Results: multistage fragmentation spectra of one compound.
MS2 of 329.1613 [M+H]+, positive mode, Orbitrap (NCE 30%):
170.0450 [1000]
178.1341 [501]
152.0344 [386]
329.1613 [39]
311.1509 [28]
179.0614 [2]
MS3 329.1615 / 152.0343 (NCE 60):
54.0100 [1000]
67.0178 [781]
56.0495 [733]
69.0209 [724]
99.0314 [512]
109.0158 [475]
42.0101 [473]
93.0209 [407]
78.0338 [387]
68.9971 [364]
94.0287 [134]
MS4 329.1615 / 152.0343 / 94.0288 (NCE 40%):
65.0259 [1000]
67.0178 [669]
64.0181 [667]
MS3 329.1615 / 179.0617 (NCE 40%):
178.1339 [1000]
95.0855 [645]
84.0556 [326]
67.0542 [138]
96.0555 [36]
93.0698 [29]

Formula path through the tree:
C17H21N4O3+, minus C10H15N3 gives C7H6NO3+, minus C2H2O2 gives C5H4NO+
1. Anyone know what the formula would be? C17H20N4O3
2. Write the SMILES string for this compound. COc1cc[nH]c(=O)c1C(=O)Nc1cc(C2CC3CCC2C3)[nH]n1
